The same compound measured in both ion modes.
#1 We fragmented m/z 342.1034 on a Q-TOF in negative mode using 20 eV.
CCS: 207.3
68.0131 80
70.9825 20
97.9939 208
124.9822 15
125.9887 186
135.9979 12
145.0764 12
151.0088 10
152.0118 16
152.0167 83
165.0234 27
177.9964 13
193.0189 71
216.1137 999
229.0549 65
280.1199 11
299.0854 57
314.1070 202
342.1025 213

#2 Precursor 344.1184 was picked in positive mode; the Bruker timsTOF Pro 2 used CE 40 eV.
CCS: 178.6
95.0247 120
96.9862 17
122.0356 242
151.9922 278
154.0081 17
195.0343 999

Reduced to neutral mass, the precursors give 343.1107 from 342.1034 as [M-H]-, 343.1111 from 344.1184 as [M+H]+.
1. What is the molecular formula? C16H17N5O2S
2. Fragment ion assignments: from the [M+H]+ precursor, 195.0343 C7H7N4OS+; 151.9922 C5H2N3OS+
3. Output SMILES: CCc1ccccc1NC(=O)CN(C)c1nnc(-c2ccon2)s1
